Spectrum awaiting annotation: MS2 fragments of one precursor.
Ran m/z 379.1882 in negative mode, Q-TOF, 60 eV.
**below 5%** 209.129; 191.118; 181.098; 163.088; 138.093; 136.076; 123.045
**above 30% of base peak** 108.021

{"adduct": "[M+HCOO]-", "neutral_mass": "334.1893", "precursor_ion": "C19H27N2O6-", "fragments": "123.045 C7H7O2-, 108.021 C6H4O2-", "formula": "C18H26N2O4", "rdbe": "7", "groups": "amide, methoxy, benzene ring", "smiles": "CCNC(=O)C1(NC(=O)CCOc2ccc(OC)cc2)CCCC1", "name": "N-ethyl-1-[3-(4-methoxyphenoxy)propanamido]cyclopentane-1-carboxamide"}
